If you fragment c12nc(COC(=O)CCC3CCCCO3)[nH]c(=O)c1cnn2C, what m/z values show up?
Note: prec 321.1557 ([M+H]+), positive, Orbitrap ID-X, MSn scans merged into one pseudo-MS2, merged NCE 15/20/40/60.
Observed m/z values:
strong (>30%): 141.091 [C8H13O2+] 81.070 [C6H9+] 123.080 [C8H11O+] 95.086 [C7H11+]
medium (5-30%): 85.029 [C4H5O2+] 97.065 [C6H9O+] 57.034 [C3H5O+] 55.018 [C3H3O+] 67.054 [C5H7+] 303.145 [C15H19N4O3+] 79.054 [C6H7+] 55.054 [C4H7+] 53.039 [C4H5+] 41.039 [C3H5+]
weak (<5%): 321.156 [C15H21N4O4+] 99.081 [C6H11O+]
